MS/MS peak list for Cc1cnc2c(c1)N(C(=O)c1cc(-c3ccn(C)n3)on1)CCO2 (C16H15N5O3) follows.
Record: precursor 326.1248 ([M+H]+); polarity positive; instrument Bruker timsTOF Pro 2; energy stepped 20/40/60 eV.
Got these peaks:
strong, > 30 % | 109.0402 [C5H5N2O+] / 326.1255 [C16H16N5O3+]
medium, 5–30 % | 120.0565 [C6H6N3+] / 135.0563 [C7H7N2O+] / 148.0514 [C7H6N3O+] / 149.0719 [C8H9N2O+] / 176.0463 [C8H6N3O2+] / 177.0668 [C9H9N2O2+]
weak, ≤ 5 % | 80.0500 [C5H6N+] / 92.0501 [C6H6N+] / 107.0610 [C6H7N2+] / 132.0554 [C7H6N3+] / 194.0567
CCS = 179.8
